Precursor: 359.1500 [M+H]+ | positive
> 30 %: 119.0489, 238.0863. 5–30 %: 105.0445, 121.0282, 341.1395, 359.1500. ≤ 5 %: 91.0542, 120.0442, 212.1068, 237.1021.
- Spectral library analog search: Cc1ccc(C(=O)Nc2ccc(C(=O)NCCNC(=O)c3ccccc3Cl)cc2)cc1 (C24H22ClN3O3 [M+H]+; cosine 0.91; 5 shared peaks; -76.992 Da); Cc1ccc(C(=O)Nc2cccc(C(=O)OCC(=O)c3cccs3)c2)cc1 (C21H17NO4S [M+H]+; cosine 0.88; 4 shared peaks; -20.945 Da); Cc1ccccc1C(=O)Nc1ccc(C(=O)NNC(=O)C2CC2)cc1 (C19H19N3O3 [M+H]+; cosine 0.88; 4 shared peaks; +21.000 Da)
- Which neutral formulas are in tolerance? C21H18N4O2 (-0.7 ppm), C15H23ClF4N2O (-2.2 ppm), C14H24F2O8 (-3.4 ppm); 41 CHNOPSFCl formulas within 5 ppm
- Top-ranked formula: C21H18N4O2
- Which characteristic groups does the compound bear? amide, benzene ring, pyridine
- Elucidated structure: Cc1cccc(C(=O)Nc2ccc(C(=O)NN=Cc3cccnc3)cc2)c1
- Instrument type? Orbitrap ID-X
- Energy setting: 30% (normalized)
